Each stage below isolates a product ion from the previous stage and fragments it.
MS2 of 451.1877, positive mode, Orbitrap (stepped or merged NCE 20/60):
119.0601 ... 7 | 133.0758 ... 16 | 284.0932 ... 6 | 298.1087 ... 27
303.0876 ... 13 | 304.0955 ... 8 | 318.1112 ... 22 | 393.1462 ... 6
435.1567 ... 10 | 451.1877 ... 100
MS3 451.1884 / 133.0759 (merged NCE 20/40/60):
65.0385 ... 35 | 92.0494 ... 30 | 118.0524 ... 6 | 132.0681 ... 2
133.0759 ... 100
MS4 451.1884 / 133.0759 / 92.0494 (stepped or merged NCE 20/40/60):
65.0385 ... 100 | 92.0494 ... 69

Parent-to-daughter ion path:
C26H23N6O2+, minus C18H14N4O2 gives C8H9N2+, minus C2H3N gives C6H6N+
Q: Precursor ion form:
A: [M+H]+
Q: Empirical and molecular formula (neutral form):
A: C26H22N6O2
Q: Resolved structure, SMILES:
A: COc1cc(OC)cc(-n2c(N)c(-c3nc4ccccc4n3C)c3nc4ccccc4nc32)c1
Q: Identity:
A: 1-(3,5-dimethoxyphenyl)-3-(1-methyl-1H-benzimidazol-2-yl)-1H-pyrrolo[2,3-b]quinoxalin-2-amine
